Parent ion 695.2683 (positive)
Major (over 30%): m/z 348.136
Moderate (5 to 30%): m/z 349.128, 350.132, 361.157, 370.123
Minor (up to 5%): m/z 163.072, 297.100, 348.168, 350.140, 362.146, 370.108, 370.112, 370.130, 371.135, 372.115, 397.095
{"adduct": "[2M+H]+", "formula": "C17H21N3O3S", "precursor_ion": "C34H43N6O6S2+", "rdbe": "9", "instrument": "Bruker timsTOF Pro 2", "collision_energy": "20 eV", "ccs": "250.3"}
